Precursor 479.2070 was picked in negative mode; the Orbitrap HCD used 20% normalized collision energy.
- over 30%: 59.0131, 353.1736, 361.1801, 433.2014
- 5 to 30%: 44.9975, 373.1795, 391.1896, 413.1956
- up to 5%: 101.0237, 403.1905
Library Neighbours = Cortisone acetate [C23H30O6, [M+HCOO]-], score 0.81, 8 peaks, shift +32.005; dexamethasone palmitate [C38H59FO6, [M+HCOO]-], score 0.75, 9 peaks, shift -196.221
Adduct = [M+HCOO]-
Formula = C24H31FO6
Fragments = 433.2014 C24H30FO6-; 361.1801 C24H25O3-; 59.0131 C2H3O2-
Class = Pregnane steroids
Smiles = C12(C)CC(O)C3(F)C(CCC4=CC(=O)C=CC43C)C1CC(C)C2(O)C(=O)COC(C)=O
Name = Dexamethasone acetate
